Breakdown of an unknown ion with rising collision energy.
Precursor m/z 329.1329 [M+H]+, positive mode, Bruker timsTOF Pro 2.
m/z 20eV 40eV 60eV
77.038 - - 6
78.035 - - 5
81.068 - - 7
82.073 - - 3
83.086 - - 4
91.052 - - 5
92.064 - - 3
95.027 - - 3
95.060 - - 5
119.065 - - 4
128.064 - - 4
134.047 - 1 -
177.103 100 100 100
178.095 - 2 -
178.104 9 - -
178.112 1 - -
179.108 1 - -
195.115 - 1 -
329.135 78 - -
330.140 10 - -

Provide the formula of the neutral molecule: C13H15F3N6O. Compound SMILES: O=C(Nc1nnc(C(F)(F)F)[nH]1)c1cc(C2CCCCC2)n[nH]1.
